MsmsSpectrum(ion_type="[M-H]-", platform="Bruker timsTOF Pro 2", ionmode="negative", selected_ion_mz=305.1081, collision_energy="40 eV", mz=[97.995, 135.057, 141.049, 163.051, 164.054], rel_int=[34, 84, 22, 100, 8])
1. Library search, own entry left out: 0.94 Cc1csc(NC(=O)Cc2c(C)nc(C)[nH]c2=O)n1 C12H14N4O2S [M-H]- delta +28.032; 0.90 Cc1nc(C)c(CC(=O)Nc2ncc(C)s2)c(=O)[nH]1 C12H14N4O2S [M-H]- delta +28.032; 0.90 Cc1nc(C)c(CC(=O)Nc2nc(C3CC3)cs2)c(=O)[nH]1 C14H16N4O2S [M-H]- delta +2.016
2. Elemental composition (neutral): C14H18N4O2S
3. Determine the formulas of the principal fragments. 163.051 C8H7N2O2-; 135.057 C7H7N2O-; 97.995 C3H2N2S-
4. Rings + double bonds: 8
5. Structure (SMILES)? Cc1nc(C)c(CC(=O)Nc2nc(C(C)C)cs2)c(=O)[nH]1
